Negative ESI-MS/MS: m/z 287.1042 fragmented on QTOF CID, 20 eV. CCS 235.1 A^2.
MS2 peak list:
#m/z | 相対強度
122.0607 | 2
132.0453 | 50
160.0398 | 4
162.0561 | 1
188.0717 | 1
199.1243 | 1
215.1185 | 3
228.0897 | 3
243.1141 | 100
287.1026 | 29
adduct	[M-H]-
candidate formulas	C7H18ClFN6O3 (+0.6 ppm), C15H16N2O4 (+1.6 ppm), C11H23F2O2PS (-3.4 ppm), C12H23ClF2OS (-4.0 ppm), C15H19ClF2O (+7.7 ppm); 38 CHNOPSFCl formulas within 10 ppm
formula	C15H16N2O4
fragments	243.1141 C14H15N2O2-; 160.0398 C9H6NO2-; 132.0453 C8H6NO-
smiles	Cc1ccc2oc(C(=O)N3CCCCC3C(=O)O)cc2n1
